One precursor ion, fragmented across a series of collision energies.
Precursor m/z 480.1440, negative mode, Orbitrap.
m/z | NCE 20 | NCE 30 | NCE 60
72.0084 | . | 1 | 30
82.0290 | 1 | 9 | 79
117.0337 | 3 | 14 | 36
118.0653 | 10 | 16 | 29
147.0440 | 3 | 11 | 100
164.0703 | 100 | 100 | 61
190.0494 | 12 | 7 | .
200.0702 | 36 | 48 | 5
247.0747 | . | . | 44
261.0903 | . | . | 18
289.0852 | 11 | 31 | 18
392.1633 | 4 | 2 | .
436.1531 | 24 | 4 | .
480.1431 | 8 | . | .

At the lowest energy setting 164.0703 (C9H10NO2-) is the base peak; at the highest, 147.0440 (C9H7O2-) is.
{"adduct": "[M-H]-", "fragments": "436.1531 C28H22NO4-; 289.0852 C19H13O3-; 261.0903 C18H13O2-; 247.0747 C17H11O2-; 190.0494 C10H8NO3-; 164.0703 C9H10NO2-; 147.0440 C9H7O2-; 118.0653 C8H8N-", "formula": "C29H23NO6", "smiles": "Cc1c(CC(=O)NC(Cc2ccccc2)C(=O)O)c(=O)oc2cc3occ(-c4ccccc4)c3cc12", "name": "EiM07-29223"}
